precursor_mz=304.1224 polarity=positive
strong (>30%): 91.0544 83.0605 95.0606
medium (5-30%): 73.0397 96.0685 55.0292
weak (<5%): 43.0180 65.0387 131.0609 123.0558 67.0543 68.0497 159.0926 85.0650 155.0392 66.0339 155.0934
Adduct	[M+H]+
Formula	C14H17N5OS
Fragments	96.0685 C5H8N2+, 95.0606 C5H7N2+, 91.0544 C7H7+, 83.0605 C4H7N2+, 73.0397 C2H5N2O+, 55.0292 C2H3N2+, 43.0180 C2H3O+
Diagnostic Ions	91.0544 = benzyl/tropylium
Smiles	Cc1ccn(CC(=O)NNC(=S)NCc2ccccc2)n1
Instrument	Orbitrap ID-X
Collision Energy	60% (normalized)
